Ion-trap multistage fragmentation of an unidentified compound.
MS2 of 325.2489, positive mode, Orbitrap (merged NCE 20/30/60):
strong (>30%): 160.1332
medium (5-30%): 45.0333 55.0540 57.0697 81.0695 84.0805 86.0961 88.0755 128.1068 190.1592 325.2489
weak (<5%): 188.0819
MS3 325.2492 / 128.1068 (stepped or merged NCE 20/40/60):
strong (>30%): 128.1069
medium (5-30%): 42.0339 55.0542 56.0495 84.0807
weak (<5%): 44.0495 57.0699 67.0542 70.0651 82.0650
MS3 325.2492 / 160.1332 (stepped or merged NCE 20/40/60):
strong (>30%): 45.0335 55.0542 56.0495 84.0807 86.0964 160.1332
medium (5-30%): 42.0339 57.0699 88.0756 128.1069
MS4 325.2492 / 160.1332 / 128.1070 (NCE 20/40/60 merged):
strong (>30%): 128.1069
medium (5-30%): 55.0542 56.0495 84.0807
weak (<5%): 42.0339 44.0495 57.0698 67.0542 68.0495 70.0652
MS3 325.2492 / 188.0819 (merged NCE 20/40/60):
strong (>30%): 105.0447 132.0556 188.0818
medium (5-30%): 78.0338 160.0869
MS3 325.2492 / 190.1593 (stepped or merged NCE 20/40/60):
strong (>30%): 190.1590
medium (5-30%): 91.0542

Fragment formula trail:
C18H33N2O3+, minus C11H19NO2 gives C7H14NO+
C18H33N2O3+, minus C10H15NO gives C8H18NO2+, minus CH4O gives C7H14NO+
Question: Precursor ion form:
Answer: [M+H]+
Question: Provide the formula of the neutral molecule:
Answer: C18H32N2O3
Question: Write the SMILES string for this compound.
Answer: COCC1CN(C(=O)NCC2(C3CCC3)CCC2)CC(C)(C)O1
